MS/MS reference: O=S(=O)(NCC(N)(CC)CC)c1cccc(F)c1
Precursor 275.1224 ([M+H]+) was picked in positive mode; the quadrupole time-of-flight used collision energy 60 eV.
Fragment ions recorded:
|M/Z|abundance|
|:-:|:-:|
|74.0154|0.14|
|75.0232|0.33|
|95.0300|1.00|
|123.0360|0.02|
Collision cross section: 163.1
